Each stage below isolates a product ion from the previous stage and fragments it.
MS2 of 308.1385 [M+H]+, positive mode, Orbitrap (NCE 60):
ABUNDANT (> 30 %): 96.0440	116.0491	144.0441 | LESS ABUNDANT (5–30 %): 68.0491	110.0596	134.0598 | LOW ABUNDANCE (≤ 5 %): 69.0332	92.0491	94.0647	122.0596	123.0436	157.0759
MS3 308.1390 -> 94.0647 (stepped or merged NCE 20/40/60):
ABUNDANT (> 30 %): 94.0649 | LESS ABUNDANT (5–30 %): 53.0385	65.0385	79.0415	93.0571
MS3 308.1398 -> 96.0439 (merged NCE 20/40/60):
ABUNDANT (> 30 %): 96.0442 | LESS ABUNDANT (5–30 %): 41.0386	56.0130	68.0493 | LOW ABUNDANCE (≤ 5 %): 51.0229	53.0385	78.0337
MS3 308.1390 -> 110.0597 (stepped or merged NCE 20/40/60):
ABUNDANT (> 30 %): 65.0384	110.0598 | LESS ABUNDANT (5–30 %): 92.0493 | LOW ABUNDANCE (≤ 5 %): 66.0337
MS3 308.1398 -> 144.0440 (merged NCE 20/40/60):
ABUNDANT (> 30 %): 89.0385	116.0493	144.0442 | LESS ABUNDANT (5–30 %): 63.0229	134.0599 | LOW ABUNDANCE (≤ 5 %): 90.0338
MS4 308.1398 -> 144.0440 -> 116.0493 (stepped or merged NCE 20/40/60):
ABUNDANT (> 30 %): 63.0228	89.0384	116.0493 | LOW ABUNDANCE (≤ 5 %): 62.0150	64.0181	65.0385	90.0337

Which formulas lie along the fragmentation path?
C18H18N3O2+ -(C12H10N2O2)-> C6H8N+
C18H18N3O2+ -(C13H12N2O)-> C5H6NO+
C18H18N3O2+ -(C12H10N2O)-> C6H8NO+
C18H18N3O2+ -(C9H12N2O)-> C9H6NO+ -(CO)-> C8H6N+
Formula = C18H17N3O2
Smiles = O=C(c1cc2ccccn2c1)N1CCC(Oc2ccncc2)C1
